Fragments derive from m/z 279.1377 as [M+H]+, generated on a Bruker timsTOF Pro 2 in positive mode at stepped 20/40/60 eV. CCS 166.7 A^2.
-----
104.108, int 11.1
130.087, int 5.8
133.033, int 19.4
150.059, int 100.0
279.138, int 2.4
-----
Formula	C11H22N2O4S
Precursor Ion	C11H23N2O4S+
Fragments	150.059 C5H12NO2S+, 133.033 C5H9O2S+, 104.108 C5H14NO+
Rdbe	2
Smiles	CC(C)C(CO)NC(=O)NC1CCCS(=O)(=O)C1
